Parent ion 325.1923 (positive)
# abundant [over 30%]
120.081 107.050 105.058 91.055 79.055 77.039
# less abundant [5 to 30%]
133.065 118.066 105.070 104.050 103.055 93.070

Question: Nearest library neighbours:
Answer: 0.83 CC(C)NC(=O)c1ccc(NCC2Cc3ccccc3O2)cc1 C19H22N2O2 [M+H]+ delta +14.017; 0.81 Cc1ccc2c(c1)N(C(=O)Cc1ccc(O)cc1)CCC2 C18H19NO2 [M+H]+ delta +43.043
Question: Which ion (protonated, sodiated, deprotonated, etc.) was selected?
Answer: [M+H]+
Question: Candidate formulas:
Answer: C10H25FN8OS (-1.8 ppm), C20H24N2O2 (+3.8 ppm), C15H30FO4P (-4.8 ppm); 25 CHNOPSFCl formulas within 10 ppm
Question: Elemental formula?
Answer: C20H24N2O2
Question: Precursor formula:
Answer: C20H25N2O2+
Question: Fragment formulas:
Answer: 120.081 C8H10N+, 107.050 C7H7O+, 77.039 C6H5+
Question: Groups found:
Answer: amide; phenol; aniline nitrogen; benzene ring; piperidine
Question: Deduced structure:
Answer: CN(C)c1cccc(C(=O)N2CCC(c3ccc(O)cc3)CC2)c1
Question: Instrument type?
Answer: Bruker timsTOF Pro 2
Question: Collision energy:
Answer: 60 eV
